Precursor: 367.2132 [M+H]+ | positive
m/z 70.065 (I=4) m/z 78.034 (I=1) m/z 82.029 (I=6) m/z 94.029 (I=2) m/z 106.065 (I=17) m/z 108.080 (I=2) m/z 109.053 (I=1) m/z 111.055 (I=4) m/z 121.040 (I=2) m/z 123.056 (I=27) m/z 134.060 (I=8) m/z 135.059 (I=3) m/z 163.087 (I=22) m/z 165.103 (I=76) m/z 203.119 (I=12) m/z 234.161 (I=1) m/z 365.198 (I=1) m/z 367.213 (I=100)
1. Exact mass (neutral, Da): 366.2056
2. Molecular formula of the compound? C21H26N4O2
3. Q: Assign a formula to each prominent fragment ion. 203.119 C12H15N2O+; 165.103 C9H13N2O+; 163.087 C9H11N2O+; 123.056 C6H7N2O+; 106.065 C7H8N+
4. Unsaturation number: 11
5. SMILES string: CC(C(=O)N1CCC(Oc2cccnc2N2CCCC2)C1)c1cccnc1
6. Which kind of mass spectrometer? Bruker timsTOF Pro 2
7. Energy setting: 20/40/60 eV combined
8. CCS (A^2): 180.1
